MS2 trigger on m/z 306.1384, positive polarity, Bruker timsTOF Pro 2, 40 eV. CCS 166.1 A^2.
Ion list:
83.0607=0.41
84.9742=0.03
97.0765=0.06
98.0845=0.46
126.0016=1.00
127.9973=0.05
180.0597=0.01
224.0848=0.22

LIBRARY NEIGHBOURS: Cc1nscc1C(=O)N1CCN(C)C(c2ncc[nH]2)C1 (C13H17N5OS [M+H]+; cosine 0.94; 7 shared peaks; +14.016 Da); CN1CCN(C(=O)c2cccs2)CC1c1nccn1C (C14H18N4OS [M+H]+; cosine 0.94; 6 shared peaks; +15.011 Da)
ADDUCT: [M+H]+
CANDIDATE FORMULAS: C14H19N5OS (+0.3 ppm), C12H24N3O2PS (-5.1 ppm), C15H20N3O2P (+5.9 ppm); 27 CHNOPSFCl formulas within 10 ppm
FORMULA: C14H19N5OS
NAME: 1-methyl-4-(3-methyl-1,2-thiazole-4-carbonyl)-2-(1-methyl-1H-imidazol-2-yl)piperazine
SMILES: Cc1nscc1C(=O)N1CCN(C)C(c2nccn2C)C1
